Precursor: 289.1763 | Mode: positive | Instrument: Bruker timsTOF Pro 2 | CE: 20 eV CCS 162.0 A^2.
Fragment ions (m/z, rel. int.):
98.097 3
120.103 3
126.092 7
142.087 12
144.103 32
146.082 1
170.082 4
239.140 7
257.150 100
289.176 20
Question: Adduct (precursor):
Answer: [M+H]+
Question: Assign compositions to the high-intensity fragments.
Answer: 257.150 C12H21N2O4+; 239.140 C12H19N2O3+; 144.103 C7H14NO2+; 142.087 C7H12NO2+; 126.092 C7H12NO+
Question: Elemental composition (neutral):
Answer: C13H24N2O5
Question: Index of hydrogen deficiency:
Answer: 3
Question: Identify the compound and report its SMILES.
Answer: COCC(COC)NC(=O)N1CCC(C)C(C(=O)O)C1
